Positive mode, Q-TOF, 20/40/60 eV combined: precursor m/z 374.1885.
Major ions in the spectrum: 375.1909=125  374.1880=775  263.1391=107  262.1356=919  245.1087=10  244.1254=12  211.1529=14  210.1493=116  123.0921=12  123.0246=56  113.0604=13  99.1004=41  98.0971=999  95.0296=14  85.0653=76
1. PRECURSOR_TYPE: [M+H]+
2. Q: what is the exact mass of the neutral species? 373.1802
3. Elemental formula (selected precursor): C20H25FN3O3+
4. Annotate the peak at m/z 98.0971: C6H12N+
5. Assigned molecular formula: C20H24FN3O3
6. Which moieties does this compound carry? amide, benzene ring, aryl fluoride
7. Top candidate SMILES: O=C(C1CCOCC1)N1CCCCCC1c1noc(-c2ccc(F)cc2)n1
